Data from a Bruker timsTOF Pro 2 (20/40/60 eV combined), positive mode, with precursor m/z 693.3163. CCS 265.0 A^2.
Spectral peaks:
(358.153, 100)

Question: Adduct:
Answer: [2M+Na]+
Question: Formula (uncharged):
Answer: C20H21N3O2
Question: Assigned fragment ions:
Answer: 358.153 C20H21N3NaO2+
